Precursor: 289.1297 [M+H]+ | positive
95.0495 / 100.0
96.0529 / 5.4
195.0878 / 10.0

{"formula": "C14H16N4O3", "groups": "nitrile, furan, pyrimidine", "smiles": "Cc1occc1CN(C)c1c(C#N)c(=O)n(C)c(=O)n1C", "instrument": "Bruker timsTOF Pro 2", "collision_energy": "20/40/60 eV combined", "ccs": "232.3"}
